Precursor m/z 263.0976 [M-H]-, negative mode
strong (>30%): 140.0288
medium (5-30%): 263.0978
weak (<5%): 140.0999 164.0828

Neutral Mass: 264.1045
Formula: C12H16N4OS
Precursor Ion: C12H15N4OS-
Fragments: 140.0288 C5H6N3S-
Smiles: N(CC1CC(=C)C1)C(=O)Nc1nc(C2CC2)ns1
Name: 1-(3-cyclopropyl-1,2,4-thiadiazol-5-yl)-3-[(3-methylidenecyclobutyl)methyl]urea
Instrument: Bruker timsTOF Pro 2
Collision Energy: 20/40/60 eV combined
Ccs: 168.9
